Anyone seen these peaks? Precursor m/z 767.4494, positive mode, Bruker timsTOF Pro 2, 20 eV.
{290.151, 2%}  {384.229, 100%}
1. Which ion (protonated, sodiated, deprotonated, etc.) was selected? [2M+H]+
2. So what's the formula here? C22H29N3O3
3. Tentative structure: O=C1Nc2cc(C(=O)N3CCN(C(C)=O)C4(CCCCC4)C3)ccc2C1(C)C
